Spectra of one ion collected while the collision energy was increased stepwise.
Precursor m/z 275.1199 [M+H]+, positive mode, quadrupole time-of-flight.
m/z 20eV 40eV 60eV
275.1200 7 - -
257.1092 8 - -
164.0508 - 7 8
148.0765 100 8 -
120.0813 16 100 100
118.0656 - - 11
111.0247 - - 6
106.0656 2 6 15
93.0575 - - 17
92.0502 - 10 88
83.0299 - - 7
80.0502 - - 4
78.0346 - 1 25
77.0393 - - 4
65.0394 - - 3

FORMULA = C15H15FN2O2
SMILES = O=C(CCCc1ccccn1)Nc1cc(F)ccc1O
